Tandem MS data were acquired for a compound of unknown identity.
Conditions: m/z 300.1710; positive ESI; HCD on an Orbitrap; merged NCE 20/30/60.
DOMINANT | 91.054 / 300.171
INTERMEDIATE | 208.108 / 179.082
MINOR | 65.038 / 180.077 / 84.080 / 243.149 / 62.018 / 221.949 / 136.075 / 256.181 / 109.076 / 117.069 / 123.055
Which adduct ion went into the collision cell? [M+H]+
Neutral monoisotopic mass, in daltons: 299.1634
Precursor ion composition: C17H22N3O2+
Assign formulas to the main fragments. 208.108 C10H14N3O2+, 179.082 C9H11N2O2+, 91.054 C7H7+, 65.038 C5H5+
m/z 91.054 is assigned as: C7H7+
What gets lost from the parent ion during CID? C7H8 (toluene) to 208.108
What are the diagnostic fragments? 91.054 = benzyl/tropylium
Which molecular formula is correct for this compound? C17H21N3O2
Anyone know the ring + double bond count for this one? 9
What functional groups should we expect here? aniline nitrogen, benzene ring, piperidine, pyrimidine
What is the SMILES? Cn1c(=O)cc(N2CCCCC2)n(Cc2ccccc2)c1=O
